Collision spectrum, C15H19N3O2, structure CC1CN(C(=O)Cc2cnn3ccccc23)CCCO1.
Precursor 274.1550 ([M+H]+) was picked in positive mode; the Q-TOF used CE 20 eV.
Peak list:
ions:
- {x: 116.107, ab: 23}
- {x: 131.061, ab: 77}
- {x: 159.056, ab: 12}
- {x: 274.156, ab: 100}
